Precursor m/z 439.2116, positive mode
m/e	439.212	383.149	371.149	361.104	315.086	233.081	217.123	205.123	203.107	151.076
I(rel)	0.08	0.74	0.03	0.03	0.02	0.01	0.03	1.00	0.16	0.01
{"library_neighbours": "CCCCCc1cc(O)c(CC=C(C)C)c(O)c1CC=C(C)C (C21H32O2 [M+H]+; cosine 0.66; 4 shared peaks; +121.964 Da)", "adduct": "[M+H]+", "formula": "C26H30O6", "neutral_losses": "C4H8 (butene) to 383.149", "np_class": "Shikimates and Phenylpropanoids / Isoflavonoids", "smiles": "c1(C(C)(C)C=C)cc(C2COc3cc(O)c(CC=C(C)C)c(O)c3C2=O)c(OC)cc1O", "name": "Tomentosanol A", "instrument": "Orbitrap ID-X", "collision_energy": "20% (normalized)"}
